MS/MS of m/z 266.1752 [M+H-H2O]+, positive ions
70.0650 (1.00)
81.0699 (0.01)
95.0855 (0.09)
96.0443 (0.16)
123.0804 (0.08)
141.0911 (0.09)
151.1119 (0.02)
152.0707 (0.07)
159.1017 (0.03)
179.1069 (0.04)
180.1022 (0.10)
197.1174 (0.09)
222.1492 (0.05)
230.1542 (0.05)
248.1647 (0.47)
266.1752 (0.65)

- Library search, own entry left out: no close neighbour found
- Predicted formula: C15H25NO4
- What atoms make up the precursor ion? C15H24NO3+
- IHD? 4
- Which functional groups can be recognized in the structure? amide, ketone, alcohol
- Report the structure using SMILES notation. CC(C(=O)CCCCC(O)C(C)O)C(=O)N1C=CCC1
- Instrument: Orbitrap ID-X
- Collision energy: 20% (normalized)
